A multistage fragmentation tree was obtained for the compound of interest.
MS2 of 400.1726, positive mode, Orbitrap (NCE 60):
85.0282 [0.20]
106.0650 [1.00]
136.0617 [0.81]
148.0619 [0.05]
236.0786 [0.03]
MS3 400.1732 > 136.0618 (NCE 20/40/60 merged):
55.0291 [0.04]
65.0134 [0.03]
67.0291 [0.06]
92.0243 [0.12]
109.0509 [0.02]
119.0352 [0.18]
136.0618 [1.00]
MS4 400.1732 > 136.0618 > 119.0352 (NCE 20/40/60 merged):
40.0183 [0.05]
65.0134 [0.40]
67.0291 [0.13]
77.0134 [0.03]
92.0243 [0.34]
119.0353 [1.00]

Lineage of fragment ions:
C18H22N7O4+ -(C13H16N2O4)-> C5H6N5+ -(H3N)-> C5H3N4+
{"adduct": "[M+H]+", "formula": "C18H21N7O4", "smiles": "CNC(=O)C1OC(n2cnc3c(NCc4ccc(N)cc4)ncnc32)C(O)C1O", "name": "Ab-meca"}
